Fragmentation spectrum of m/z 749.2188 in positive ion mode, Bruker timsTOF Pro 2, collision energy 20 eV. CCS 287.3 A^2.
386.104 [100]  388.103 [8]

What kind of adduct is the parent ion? [2M+Na]+. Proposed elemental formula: C18H21NO5S. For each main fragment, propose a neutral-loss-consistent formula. 386.104 C18H21NNaO5S+.
